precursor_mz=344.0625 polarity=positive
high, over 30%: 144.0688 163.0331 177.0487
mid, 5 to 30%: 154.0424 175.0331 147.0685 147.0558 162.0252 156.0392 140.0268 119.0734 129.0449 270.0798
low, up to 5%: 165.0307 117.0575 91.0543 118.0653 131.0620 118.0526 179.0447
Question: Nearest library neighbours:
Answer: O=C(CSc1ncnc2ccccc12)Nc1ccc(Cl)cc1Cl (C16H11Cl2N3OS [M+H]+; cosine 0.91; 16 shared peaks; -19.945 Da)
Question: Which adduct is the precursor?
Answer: [M+H]+
Question: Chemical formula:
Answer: C17H14ClN3OS
Question: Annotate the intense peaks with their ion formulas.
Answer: 177.0487 C9H9N2S+, 175.0331 C9H7N2S+, 163.0331 C8H7N2S+, 162.0252 C8H6N2S+, 154.0424 C8H9ClN+, 140.0268 C7H7ClN+, 129.0449 C8H5N2+, 119.0734 C8H9N+
Question: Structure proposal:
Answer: Cc1ccc(NC(=O)CSc2ncnc3ccccc23)c(Cl)c1
Question: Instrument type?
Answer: Bruker timsTOF Pro 2
Question: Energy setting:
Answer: 40 eV
Question: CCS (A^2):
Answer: 182.5
